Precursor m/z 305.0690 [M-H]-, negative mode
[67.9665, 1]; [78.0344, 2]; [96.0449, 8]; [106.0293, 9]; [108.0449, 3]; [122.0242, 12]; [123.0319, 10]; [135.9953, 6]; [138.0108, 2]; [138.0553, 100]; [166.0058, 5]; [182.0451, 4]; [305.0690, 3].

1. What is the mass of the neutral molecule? 306.0771
2. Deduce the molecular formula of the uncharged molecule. C15H15ClN2O3
3. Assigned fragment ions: 166.0058 C8H5ClNO-, 138.0553 C7H8NO2-, 122.0242 C6H4NO2-, 108.0449 C6H6NO-, 106.0293 C6H4NO-, 96.0449 C5H6NO-
4. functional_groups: amide; methoxy; benzene ring; pyridine; aryl chloride
5. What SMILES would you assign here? COc1cn(C)c(C(=O)NCc2ccc(Cl)cc2)cc1=O
6. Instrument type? Orbitrap ID-X
7. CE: NCE 30%
